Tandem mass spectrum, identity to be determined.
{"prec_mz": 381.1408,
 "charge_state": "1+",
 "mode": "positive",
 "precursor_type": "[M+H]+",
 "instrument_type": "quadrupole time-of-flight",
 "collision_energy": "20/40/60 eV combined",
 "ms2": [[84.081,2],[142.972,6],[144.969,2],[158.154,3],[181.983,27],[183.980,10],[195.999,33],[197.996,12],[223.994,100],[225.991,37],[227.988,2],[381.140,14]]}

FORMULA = C19H25ClN2O2S
SMILES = CC(C)COC1CCN(C(=O)CCc2nc3cc(Cl)ccc3s2)CC1
NAME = 3-(5-chloro-1,3-benzothiazol-2-yl)-1-[4-(2-methylpropoxy)piperidin-1-yl]propan-1-one
